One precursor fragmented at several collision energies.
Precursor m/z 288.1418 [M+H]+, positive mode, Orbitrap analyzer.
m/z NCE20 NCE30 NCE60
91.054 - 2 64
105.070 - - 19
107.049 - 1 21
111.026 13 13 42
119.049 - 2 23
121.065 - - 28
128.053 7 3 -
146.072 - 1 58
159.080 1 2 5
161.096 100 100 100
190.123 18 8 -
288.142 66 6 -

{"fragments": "190.123 C12H16NO+, 161.096 C11H13O+, 146.072 C10H10O+, 121.065 C8H9O+, 119.049 C8H7O+, 111.026 C6H7S+, 107.049 C7H7O+, 105.070 C8H9+", "formula": "C17H21NOS", "class": "Benzenoids / Tetralins", "smiles": "c1ccsc1CCNC1CCc2c(cccc2OC)C1"}
